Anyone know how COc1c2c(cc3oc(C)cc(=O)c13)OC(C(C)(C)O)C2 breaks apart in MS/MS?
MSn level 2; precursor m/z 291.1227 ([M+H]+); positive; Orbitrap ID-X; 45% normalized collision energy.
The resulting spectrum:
strong: 219.0649 [C12H11O4+], 243.0651 [C14H11O4+], 291.1227 [C16H19O5+]. medium: 59.0488 [C3H7O+], 191.0699 [C11H11O3+], 201.0543 [C12H9O3+], 205.0492 [C11H9O4+], 217.0493 [C12H9O4+], 218.0572 [C12H10O4+], 233.0807 [C13H13O4+], 241.0857 [C15H13O3+], 273.1121 [C16H17O4+].
